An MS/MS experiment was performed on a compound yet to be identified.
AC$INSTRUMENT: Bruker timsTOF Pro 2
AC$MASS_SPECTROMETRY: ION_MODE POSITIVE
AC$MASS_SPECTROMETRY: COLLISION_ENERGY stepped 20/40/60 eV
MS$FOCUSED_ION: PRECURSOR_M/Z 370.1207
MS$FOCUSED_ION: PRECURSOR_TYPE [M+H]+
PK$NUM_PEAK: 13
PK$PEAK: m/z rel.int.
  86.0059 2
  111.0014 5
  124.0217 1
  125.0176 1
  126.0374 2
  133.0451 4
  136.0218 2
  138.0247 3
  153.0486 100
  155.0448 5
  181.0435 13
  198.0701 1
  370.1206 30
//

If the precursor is [M+H]+, then M = 370.1207 - 1.0073 = 369.1134 Da.
10 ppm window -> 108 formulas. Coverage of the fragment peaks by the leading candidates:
C14H19F4N3O2S 0.0 ppm, 100%
C12H16FN9O2S +0.7 ppm, 100%
C17H18F3N3OS +3.1 ppm, 100%
The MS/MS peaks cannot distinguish C17H18F3N3OS from C14H19F4N3O2S. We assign C17H18F3N3OS (+3.1 ppm error, RDBE 9).
Main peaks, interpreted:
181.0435 C8H9N2OS+, loss of C9H10F3N
153.0486 C7H9N2S+, loss of C10H10F3NO
133.0451 C9H6F+, loss of C8H13F2N3OS
111.0014 C4H3N2S+, loss of C13H16F3NO
Pretty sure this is FC(F)(F)c1ccccc1C(C)NC(=O)C1CCCN1c1nccs1 - formula checks out as C17H18F3N3OS.
